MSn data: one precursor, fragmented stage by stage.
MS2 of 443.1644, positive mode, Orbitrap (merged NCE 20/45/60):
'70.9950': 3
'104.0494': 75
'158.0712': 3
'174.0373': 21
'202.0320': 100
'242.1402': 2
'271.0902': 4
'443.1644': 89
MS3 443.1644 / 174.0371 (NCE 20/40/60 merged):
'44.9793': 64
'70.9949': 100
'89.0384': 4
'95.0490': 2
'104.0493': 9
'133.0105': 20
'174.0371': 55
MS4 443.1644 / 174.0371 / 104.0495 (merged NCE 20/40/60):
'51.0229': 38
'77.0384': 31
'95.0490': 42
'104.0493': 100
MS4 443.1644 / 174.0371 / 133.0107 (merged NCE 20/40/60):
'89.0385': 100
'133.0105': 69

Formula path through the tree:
C24H23N6OS+, minus C14H15N5O gives C10H8NS+, minus C2H3N gives C8H5S+
- So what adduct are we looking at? [M+H]+
- Anyone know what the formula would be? C24H22N6OS
- Annotation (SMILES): Cc1nc(-c2ccccc2)sc1C(=O)N1CCN(c2ccc(-c3ccncc3)nn2)CC1
